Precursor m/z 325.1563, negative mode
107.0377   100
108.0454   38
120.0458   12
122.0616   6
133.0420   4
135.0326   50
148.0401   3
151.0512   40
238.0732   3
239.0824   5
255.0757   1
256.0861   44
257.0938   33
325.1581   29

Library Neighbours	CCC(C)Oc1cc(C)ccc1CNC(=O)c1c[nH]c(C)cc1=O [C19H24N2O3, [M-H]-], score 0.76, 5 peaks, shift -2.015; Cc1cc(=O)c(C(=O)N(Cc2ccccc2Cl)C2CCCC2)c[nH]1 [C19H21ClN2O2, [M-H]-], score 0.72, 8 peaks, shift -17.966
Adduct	[M-H]-
Neutral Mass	326.1630
Formula	C19H22N2O3
Smiles	Cc1cc(=O)c(C(=O)NCc2cccc(OC3CCCC3)c2)c[nH]1
Instrument	Bruker timsTOF Pro 2
Collision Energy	40 eV
Ccs	181.6
